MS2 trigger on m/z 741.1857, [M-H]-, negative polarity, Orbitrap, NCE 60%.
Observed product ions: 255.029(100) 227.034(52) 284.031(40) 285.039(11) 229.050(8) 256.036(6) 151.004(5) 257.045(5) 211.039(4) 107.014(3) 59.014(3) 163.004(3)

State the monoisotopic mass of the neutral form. 742.1956. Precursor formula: C32H37O20-. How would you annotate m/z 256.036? C14H8O5-. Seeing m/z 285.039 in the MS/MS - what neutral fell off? C17H28O14. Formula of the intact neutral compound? C32H38O20. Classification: Flavonoid glycosides. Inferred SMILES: O=c1c(OC2OC(CO)C(O)C(OC3OC(CO)C(O)C(O)C3OC3OCC(O)C(O)C3O)C2O)c(-c2ccc(O)cc2)oc2cc(O)cc(O)c12.
